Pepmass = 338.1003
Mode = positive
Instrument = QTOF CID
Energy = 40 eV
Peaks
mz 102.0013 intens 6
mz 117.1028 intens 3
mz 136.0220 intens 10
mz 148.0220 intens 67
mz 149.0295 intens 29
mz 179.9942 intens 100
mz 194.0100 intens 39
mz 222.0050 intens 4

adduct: [M+H]+
neutral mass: 337.0919
precursor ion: C15H20N3O2S2+
fragments: 194.0100 C9H8NS2+; 179.9942 C8H6NS2+; 148.0220 C8H6NS+
formula: C15H19N3O2S2
rdbe: 8
groups: amide; thioether; benzene ring; thiazole
smiles: CC(C)NC(=O)CNC(=O)CSCc1nc2ccccc2s1
